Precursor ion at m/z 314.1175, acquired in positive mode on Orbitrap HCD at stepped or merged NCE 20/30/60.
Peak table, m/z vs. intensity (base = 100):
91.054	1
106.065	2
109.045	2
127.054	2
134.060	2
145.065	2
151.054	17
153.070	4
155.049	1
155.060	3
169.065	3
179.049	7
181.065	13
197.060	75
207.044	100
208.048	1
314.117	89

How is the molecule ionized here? [M+H]+
Composition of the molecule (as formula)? C21H15NO2
Propose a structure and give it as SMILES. Cc1ccc(NC(=O)c2cccc3c2-c2ccccc2C3=O)cc1
